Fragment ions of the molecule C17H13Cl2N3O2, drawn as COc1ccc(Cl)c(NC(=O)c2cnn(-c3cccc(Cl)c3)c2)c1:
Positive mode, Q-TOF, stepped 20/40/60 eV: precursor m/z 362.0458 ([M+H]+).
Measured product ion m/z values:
111.000:57 142.053:62 150.011:77 178.007:44 179.038:50 205.017:999 362.046:494
